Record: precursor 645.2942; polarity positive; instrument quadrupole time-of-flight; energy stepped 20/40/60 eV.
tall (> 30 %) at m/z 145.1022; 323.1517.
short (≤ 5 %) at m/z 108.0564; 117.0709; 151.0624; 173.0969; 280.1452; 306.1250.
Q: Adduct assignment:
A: [2M+H]+
Q: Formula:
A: C18H18N4O2
Q: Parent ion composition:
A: C36H37N8O4+
Q: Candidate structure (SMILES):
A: NC(=O)c1c[nH]c(-c2noc(C3CCc4ccccc4CC3)n2)c1
Q: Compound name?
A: 5-(5-{6,7,8,9-tetrahydro-5H-benzo[7]annulen-7-yl}-1,2,4-oxadiazol-3-yl)-1H-pyrrole-3-carboxamide
